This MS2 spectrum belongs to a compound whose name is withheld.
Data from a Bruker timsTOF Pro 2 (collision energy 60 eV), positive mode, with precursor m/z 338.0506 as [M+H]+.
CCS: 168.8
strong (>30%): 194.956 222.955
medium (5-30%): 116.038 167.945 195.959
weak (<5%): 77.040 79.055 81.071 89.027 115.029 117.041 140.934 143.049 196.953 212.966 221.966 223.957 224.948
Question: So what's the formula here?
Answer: C14H16BrN3O2
Question: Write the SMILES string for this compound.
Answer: O=C(NCC1(CCO)CC1)c1cc(Br)cc2[nH]cnc12
